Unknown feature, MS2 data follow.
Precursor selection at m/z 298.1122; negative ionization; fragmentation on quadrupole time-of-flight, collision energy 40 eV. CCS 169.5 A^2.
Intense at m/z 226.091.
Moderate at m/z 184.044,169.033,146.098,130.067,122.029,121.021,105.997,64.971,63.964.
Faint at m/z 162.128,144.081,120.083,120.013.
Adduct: [M-H]-
Neutral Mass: 299.1191
Formula: C14H21NO4S
Smiles: CCc1ccccc1S(=O)(=O)N(CCC(=O)O)C(C)C
